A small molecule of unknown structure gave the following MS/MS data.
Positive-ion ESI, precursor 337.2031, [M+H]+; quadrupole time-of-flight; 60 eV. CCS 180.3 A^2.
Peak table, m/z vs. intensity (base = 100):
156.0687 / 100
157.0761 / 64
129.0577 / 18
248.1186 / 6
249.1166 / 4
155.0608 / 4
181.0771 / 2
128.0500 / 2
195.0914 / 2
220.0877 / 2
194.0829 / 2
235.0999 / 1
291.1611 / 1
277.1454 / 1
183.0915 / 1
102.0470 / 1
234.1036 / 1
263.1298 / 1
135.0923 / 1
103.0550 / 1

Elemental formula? C20H24N4O. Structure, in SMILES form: Cc1nn(C)c(C)c1C1OCCC1CNc1ccnc2ccccc12.
